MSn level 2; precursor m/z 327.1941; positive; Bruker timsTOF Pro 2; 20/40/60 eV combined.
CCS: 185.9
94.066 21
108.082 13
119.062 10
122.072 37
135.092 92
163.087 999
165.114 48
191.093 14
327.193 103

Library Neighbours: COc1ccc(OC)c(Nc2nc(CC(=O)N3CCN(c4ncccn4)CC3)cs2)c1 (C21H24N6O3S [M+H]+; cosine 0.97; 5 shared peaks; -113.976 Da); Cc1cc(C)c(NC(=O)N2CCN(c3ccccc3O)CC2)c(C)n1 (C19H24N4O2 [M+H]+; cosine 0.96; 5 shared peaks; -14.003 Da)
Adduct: [M+H]+
Formula: C17H22N6O
Fragments: 165.114 C8H13N4+, 163.087 C9H11N2O+, 135.092 C8H11N2+, 122.072 C6H8N3+
Smiles: Cc1cc(C)c(NC(=O)N2CCN(c3ncccn3)CC2)c(C)n1
